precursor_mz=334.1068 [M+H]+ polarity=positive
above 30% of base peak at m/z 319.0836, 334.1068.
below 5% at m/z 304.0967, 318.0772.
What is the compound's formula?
C20H15NO4
Main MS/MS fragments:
319.0836 C19H13NO4+; 304.0967 C19H14NO3+
State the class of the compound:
Benzophenanthridine alkaloids
Substructures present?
aniline nitrogen; benzene ring
Annotated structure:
c12c(ccc3c1OCO3)-c1ccc3cc4c(cc3c1N(C)C2)OCO4
So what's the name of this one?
Dihydrosanguinarine
MS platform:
Orbitrap ID-X
Collision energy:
20% (normalized)
